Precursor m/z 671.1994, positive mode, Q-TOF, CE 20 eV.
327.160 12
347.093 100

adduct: [2M+Na]+
formula: C17H16N4OS
